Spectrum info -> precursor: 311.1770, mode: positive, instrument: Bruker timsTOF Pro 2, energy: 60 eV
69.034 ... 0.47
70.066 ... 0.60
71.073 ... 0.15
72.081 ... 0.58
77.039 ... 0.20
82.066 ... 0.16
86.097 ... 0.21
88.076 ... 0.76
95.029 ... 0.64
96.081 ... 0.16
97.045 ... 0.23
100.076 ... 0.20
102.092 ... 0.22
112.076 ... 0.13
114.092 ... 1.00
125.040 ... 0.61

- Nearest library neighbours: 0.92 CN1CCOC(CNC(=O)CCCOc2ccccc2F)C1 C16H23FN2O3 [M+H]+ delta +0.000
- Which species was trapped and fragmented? [M+H]+
- Possible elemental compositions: C16H23FN2O3 (+1.5 ppm), C13H24F2N2O4 (-2.2 ppm), C15H28ClFO3 (-4.4 ppm), C11H26N4O4S (+7.2 ppm), C16H23F5 (-7.3 ppm); 25 CHNOPSFCl formulas within 10 ppm
- What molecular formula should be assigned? C16H23FN2O3
- Major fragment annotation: 125.040 C7H6FO+; 114.092 C6H12NO+; 95.029 C6H4F+; 88.076 C4H10NO+; 70.066 C4H8N+
- Anything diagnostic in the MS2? 100.076 = methylene-morpholinium; 77.039 = phenyl
- Structure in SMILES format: CN1CCOC(CNC(=O)CCCOc2cccc(F)c2)C1
